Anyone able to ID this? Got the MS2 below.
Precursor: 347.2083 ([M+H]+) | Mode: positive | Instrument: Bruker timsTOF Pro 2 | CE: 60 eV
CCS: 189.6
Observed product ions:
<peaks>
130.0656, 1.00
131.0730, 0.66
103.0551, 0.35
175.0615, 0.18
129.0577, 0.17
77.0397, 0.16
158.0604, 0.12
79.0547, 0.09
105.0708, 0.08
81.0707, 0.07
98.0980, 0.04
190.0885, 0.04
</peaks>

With [M+H]+ as the ion type, we get M = 347.2083 - 1.0073 = 346.2010.
Got 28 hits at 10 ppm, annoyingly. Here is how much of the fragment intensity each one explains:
C18H26N4O3 +1.5 ppm, 100%
C12H27N8O2P +4.5 ppm, 65%
C16H23FN8 -5.6 ppm, 99%
C14H22N10O +9.3 ppm, 100%
Tie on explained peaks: C18H26N4O3 vs C14H22N10O. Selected C18H26N4O3 at +1.5 ppm, RDBE 8.
Annotated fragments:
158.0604 C10H8NO+, loss of C8H19N3O2
131.0730 C9H9N+, loss of C9H18N3O3
130.0656 C9H8N+, loss of C9H19N3O3
129.0577 C9H7N+, loss of C9H20N3O3
103.0551 C8H7+, loss of C10H20N4O3
79.0547 C6H7+, loss of C12H20N4O3
77.0397 C6H5+, loss of C12H22N4O3
Proposed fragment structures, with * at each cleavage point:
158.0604 *Cc1ccc(C(*)=O)c(C2CC2)n1
131.0730 *Cc1ccc(*)c(C2CC2)n1
130.0656 *Cc1ccc(*)c(C2CC2)n1
129.0577 *Cc1ccc(*)c(C2CC2)n1
Our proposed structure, COC(=O)c1ccc(CNC(=O)NC2CCC(CN)C2)nc1C1CC1, matches the formula C18H26N4O3.
